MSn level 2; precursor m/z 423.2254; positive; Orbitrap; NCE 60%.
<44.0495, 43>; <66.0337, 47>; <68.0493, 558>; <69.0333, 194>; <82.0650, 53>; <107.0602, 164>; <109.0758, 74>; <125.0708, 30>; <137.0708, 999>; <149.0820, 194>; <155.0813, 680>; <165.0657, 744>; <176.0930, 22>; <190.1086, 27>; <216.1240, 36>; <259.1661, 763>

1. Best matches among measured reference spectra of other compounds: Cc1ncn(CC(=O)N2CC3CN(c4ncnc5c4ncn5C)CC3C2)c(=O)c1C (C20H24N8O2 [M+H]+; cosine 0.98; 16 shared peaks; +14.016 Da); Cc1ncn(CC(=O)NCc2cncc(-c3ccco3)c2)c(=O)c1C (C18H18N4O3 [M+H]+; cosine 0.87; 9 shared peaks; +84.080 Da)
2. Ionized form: [M+H]+
3. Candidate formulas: C21H26N8O2 (+0.6 ppm), C24H33F2O2P (-1.2 ppm), C18H27FN8O3 (-2.1 ppm), C18H32F6N2S (-2.2 ppm), C17H34N4O6S (-4.2 ppm); 49 CHNOPSFCl formulas within 5 ppm
4. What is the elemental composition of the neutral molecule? C21H26N8O2
5. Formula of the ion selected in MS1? C21H27N8O2+
6. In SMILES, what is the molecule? CCc1nnc2ccc(N3CC4CN(C(=O)Cn5cnc(C)c(C)c5=O)CC4C3)nn12
